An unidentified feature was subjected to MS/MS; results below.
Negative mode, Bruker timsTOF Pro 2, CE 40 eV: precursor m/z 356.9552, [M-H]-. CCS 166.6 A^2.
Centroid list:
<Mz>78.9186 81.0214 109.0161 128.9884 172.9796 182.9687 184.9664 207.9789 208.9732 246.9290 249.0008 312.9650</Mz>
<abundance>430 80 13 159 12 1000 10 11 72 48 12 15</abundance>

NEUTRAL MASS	357.9623
PRECURSOR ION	C12H10BrN2O4S-
FRAGMENTS	128.9884 C4H3NO2S-; 78.9186 Br-
DIAGNOSTIC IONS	78.9186 = bromide
FORMULA	C12H11BrN2O4S
RDBE	8
GROUPS	carboxylic acid; aniline nitrogen; sulfonamide; benzene ring; aryl bromide
SMILES	Cc1cc(NS(=O)(=O)c2c[nH]c(C(=O)O)c2)ccc1Br
